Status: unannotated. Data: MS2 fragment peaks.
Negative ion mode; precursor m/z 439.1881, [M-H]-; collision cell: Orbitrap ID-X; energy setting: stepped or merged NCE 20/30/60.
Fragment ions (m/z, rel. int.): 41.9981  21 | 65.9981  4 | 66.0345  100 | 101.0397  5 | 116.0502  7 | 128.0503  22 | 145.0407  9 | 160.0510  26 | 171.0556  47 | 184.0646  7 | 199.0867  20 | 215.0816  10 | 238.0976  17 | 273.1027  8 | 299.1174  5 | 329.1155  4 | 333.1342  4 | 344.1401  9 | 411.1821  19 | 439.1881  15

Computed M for [M-H]-: 439.1881 + 1.0073 = 440.1954
The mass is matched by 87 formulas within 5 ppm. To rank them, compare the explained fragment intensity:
C17H28N8O4S -0.1 ppm, 100%
C25H24N6O2 -1.6 ppm, 100%
C16H26FN10O2P -1.8 ppm, 100%
C20H24F4N6O +1.4 ppm, 98%
C17H26ClFN10O -2.2 ppm, 98%
Tie-break: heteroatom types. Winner C25H24N6O2 (-1.6 ppm, RDBE 17); runner-up C17H28N8O4S needs more element kinds.
Annotated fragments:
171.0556 C10H7N2O-, loss of C15H16N4O
160.0510 C8H6N3O-, loss of C17H17N3O
128.0503 C9H6N-, loss of C16H17N5O2
66.0345 C4H4N-, loss of C21H19N5O2
41.9981 CNO-, loss of C24H23N5O; cyanate
Structure: C(Cc1c[nH]c2ccc(OC)cc12)NC(=O)c1nnn(Cc2ccccc2)c1-n1cccc1 (C25H24N6O2).
